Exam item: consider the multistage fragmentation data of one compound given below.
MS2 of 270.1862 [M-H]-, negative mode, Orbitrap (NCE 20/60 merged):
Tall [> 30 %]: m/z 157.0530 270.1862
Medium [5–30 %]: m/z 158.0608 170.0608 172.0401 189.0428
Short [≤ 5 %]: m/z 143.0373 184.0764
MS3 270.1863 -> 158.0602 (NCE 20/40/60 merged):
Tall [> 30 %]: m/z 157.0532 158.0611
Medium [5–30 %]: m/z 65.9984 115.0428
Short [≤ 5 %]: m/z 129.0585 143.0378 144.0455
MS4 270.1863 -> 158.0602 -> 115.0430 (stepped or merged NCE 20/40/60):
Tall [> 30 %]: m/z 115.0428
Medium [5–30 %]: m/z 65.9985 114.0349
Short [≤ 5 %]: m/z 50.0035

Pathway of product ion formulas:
C18H24NO- -(C8H16)-> C10H8NO- -(C2H3O)-> C8H5N-
Question: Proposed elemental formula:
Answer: C18H25NO
Question: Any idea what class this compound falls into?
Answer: Organoheterocyclic compounds / Quinolines and derivatives
Question: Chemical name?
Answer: 2-Nonylquinolin-4(1h)-One
Question: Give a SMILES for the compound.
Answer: C(CCCCC)CCCc1cc(=O)c2ccccc2[nH]1
